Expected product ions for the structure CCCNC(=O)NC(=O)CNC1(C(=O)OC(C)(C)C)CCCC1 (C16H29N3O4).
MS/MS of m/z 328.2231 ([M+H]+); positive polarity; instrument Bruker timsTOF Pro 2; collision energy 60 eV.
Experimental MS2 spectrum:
67.0546:0.11;
68.0496:0.03;
84.0811:0.07;
96.0815:1.00;
101.0357:0.03;
114.0922:0.13;
141.1032:0.06;
167.0819:0.06
